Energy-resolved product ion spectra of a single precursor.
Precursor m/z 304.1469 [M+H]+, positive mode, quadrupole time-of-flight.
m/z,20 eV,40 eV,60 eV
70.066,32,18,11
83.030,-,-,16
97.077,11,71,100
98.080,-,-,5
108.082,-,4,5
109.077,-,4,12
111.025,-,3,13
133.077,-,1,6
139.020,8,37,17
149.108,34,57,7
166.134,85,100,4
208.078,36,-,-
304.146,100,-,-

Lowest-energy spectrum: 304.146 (C16H19FN3O2+) on top. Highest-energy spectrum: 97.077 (C5H9N2+) on top.
1. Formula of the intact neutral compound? C16H18FN3O2
2. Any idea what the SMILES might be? Cc1c(C2CCCN2C(=O)c2cc(F)ccc2O)cnn1C
